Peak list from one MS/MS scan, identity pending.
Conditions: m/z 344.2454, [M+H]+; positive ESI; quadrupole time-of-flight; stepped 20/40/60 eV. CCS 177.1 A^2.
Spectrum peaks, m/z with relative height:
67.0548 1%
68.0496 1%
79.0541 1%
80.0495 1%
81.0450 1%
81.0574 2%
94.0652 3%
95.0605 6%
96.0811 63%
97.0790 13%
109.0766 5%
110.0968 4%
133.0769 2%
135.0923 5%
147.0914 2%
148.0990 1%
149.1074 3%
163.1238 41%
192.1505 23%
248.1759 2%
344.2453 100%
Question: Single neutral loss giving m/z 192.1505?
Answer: C8H12N2O
Question: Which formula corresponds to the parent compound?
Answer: C19H29N5O
Question: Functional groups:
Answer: tertiary amine, piperidine, imidazole, pyrazole
Question: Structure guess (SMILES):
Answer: Cn1ccnc1CC1CCN(CC2CCOC2c2ccnn2C)CC1
